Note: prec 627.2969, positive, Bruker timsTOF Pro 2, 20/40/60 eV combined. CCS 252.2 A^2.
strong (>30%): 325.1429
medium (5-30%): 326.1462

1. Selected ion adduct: [2M+Na]+
2. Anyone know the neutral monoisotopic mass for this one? 302.1543
3. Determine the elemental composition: C16H19FN4O
